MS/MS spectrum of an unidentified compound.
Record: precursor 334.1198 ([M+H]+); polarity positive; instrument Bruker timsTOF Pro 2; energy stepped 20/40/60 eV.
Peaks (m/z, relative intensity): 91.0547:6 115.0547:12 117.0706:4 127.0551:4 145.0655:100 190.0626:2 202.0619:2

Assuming [M+H]+, what neutral mass results? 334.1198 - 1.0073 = 333.1125 Da.
We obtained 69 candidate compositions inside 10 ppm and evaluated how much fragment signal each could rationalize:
C16H16FN3O4 +0.1 ppm, 100%
C17H20NO4P -1.4 ppm, 100%
C12H15N9OS +1.5 ppm, 100%
C19H15N3O3 +3.5 ppm, 100%
On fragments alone C19H15N3O3 and C16H16FN3O4 are a draw. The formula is C19H15N3O3 (+3.5 ppm, RDBE 14).
Working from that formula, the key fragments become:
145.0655 C10H9O+, loss of C9H7N3O2
127.0551 C10H7+, loss of C9H9N3O3
117.0706 C9H9+, loss of C10H7N3O3
115.0547 C9H7+, loss of C10H9N3O3
91.0547 C7H7+, loss of C12H9N3O3
Annotated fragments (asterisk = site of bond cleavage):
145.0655 *Cc1oc2ccccc2c1C
The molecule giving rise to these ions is c1ccc2c(=O)[nH]c(C(=O)NCc3oc4ccccc4c3C)nc2c1 (C19H15N3O3).
